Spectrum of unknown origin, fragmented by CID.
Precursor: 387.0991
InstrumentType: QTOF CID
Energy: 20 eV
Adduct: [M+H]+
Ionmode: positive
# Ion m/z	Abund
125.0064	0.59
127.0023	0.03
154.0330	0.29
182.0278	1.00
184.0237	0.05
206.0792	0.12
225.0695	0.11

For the [M+H]+ case the neutral comes to 387.0991 - 1.0073 = 386.0918 Da.
A 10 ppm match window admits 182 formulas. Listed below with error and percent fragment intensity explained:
C17H15ClF4N4 -0.8 ppm, 100%
C15H11F5N6O +1.0 ppm, 100%
C17H17F3N2O3S +1.6 ppm, 100%
Coverage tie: C17H17F3N2O3S and C17H15ClF4N4. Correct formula C17H17F3N2O3S, mass error +1.6 ppm, RDBE 9.
Diagnostic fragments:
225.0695 C10H13N2O2S+, loss of C7H5F3O
206.0792 C9H11F3NO+, loss of C8H7NO2S
Confirmed: Cc1ccc(C(=O)NCC(=O)NCCOc2ccc(C(F)(F)F)cc2)s1 (C17H17F3N2O3S).
